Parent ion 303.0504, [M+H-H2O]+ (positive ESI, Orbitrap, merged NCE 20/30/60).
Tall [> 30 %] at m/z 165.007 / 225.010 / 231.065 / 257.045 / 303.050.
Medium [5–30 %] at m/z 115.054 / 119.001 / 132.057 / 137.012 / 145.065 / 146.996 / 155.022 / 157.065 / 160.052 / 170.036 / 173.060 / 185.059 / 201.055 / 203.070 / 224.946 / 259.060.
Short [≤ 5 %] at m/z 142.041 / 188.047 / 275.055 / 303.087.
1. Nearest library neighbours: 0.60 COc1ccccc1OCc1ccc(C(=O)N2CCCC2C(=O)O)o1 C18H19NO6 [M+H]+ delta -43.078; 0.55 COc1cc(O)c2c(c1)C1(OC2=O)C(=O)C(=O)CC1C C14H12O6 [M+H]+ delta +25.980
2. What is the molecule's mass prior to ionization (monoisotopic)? 320.0532
3. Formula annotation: C15H12O8
4. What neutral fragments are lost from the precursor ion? CO2 (carbon dioxide) to 259.060; CH2O2 (formic acid (or H2O + CO)) to 257.045
5. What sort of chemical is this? Benzene and substituted derivatives / Benzoic acids and derivatives
6. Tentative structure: c1(=O)oc(C(=O)O)cc(C)c1-c1cc(OC)cc(O)c1C(=O)O
7. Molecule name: alternarian acid
8. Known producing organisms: Alternaria mali
